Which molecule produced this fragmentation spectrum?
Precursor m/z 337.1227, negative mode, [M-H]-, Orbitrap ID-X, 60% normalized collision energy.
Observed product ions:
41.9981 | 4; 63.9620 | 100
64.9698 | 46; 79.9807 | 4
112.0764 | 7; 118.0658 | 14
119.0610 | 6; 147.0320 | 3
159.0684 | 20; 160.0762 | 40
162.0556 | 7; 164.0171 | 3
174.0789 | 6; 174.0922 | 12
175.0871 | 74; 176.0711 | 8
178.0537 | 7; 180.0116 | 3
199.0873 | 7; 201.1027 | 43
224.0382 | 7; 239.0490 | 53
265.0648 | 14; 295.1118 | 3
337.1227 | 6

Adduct [M-H]- -> M = 337.1227 + 1.0073 = 338.1300 Da
At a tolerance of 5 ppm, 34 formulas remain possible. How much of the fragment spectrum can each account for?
C16H22N2O4S -0.2 ppm, 100%
C14H16F2N6O2 -0.9 ppm, 68%
C17H15FN6O +2.5 ppm, 65%
C10H23N6O3PS +2.9 ppm, 100%
C9H19FN8O3S +4.4 ppm, 97%
Coverage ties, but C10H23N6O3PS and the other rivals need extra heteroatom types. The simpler C16H22N2O4S is right (-0.2 ppm; RDBE 7).
Which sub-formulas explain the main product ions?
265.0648 C12H13N2O3S-, loss of C4H8O
239.0490 C10H11N2O3S-, loss of C6H10O
178.0537 C6H12NO3S-, loss of C10H9NO
160.0762 C10H10NO-, loss of C6H11NO3S
159.0684 C10H9NO-, loss of C6H12NO3S
118.0658 C8H8N-, loss of C8H13NO4S
112.0764 C6H10NO-, loss of C10H11NO3S
64.9698 HO2S-, loss of C16H20N2O2
63.9620 O2S-, loss of C16H21N2O2
Structural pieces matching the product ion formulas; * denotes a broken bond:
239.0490 *NS(=O)(=O)c1ccc2c(c1)CCCC(=O)N2
178.0537 *S(=O)(=O)NC1CCC(O)CC1
160.0762 *c1ccc2c(c1)CCCC(=O)N2
159.0684 *c1ccc2c(c1)CCCC(=O)N2
Conclusion: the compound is O=C1CCCc2cc(S(=O)(=O)NC3CCC(O)CC3)ccc2N1, formula C16H22N2O4S.
